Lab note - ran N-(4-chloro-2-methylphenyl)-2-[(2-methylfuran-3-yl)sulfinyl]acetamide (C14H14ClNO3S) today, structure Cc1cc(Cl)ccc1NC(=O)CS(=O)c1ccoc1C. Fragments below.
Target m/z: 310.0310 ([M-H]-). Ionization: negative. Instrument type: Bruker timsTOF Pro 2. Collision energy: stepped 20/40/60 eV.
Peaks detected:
above 30% of base peak	140.0272; 180.0222; 228.9969
5-30%	127.9935; 139.0195; 143.0171; 145.0526; 166.0071
below 5%	144.0462; 181.0313; 182.0392; 310.0307
CCS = 167.4
